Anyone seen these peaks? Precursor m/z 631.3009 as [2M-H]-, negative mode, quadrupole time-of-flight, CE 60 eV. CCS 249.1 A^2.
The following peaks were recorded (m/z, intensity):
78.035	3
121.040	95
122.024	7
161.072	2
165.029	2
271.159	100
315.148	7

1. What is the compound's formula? C16H20N4O3
2. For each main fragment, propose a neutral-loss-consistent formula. 271.159 C15H19N4O-, 122.024 C6H4NO2-, 121.040 C6H5N2O-, 78.035 C5H4N-
3. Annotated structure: CCC(NC(=O)c1cc(C(=O)O)ccn1)c1c(C)nn(C)c1C
